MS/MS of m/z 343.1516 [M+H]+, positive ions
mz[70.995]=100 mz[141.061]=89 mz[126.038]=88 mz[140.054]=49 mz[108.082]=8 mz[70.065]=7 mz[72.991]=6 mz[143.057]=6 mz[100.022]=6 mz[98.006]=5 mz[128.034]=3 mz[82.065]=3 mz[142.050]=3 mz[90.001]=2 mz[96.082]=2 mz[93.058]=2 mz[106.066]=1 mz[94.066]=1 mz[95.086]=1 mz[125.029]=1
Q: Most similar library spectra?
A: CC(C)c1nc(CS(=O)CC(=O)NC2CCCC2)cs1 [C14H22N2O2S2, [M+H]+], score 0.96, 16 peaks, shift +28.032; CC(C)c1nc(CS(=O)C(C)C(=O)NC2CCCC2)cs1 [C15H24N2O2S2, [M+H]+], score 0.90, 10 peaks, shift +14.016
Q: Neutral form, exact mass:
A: 342.1436
Q: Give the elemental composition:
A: C16H26N2O2S2
Q: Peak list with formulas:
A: 141.061 C7H11NS+, 140.054 C7H10NS+, 126.038 C6H8NS+
Q: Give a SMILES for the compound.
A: CC1CCC(NC(=O)CS(=O)Cc2csc(C(C)C)n2)CC1
Q: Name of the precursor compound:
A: N-(4-methylcyclohexyl)-2-{[2-(propan-2-yl)-1,3-thiazol-4-yl]methanesulfinyl}acetamide
Q: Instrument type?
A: Bruker timsTOF Pro 2
Q: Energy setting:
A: 60 eV
Q: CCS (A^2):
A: 183.4
